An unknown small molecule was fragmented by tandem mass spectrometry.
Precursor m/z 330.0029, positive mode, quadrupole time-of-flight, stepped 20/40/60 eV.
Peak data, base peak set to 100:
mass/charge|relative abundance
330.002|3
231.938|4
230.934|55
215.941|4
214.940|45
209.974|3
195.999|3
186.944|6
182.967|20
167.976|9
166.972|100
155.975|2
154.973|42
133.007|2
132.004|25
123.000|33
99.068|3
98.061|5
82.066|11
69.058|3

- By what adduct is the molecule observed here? [M+H]+
- Major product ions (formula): 230.934 C8H4ClO2S2+; 214.940 C8H4ClOS2+; 166.972 C8H4ClS+
- Which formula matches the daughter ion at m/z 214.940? C8H4ClOS2+
- What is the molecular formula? C13H12ClNO3S2
- Hydrogen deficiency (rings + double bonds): 8
- Annotated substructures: sulfonamide, benzene ring, thiophene, aryl chloride
- Identify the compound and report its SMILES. O=S(=O)(NC1C2COCC21)c1sc2ccccc2c1Cl
